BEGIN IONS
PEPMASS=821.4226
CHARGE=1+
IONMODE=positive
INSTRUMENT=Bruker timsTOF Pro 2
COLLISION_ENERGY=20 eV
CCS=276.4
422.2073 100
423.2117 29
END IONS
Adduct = [2M+Na]+
Neutral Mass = 399.2158
Formula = C22H29N3O4
Rdbe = 10
